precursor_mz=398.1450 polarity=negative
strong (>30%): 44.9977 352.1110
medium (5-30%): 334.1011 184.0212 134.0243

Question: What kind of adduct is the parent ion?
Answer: [M+HCOO]-
Question: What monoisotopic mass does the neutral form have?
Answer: 353.1463
Question: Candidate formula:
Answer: C16H18F3N5O
Question: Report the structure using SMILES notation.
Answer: FC(F)(F)c1ccc(-n2nnnc2CN2CCOC3(CCC3)C2)cc1
Question: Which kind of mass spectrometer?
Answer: Orbitrap ID-X
Question: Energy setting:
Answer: NCE 15/20/60 merged
